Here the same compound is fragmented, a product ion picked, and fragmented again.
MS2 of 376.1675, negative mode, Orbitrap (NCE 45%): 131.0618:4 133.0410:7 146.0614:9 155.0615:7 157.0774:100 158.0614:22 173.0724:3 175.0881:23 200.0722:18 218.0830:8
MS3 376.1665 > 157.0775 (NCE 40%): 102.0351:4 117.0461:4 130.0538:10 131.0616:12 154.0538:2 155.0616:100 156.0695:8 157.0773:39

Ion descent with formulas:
C22H22N3O3- -(C12H13NO3)-> C10H9N2-
Which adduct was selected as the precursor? [M-H]-
Assigned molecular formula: C22H23N3O3
Structural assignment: O=C1Cc2cc(CCCC(=O)Nc3ccccc3N3CCCC3=O)ccc2N1
